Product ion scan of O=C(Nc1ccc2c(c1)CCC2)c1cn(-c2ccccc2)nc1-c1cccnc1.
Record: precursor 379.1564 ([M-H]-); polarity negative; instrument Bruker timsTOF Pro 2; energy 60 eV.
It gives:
ms2 = [(220.0870, 9), (156.0813, 2), (143.0619, 33), (141.0452, 8), (132.0813, 5), (116.0508, 100), (92.0511, 12)]
CCS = 205.8
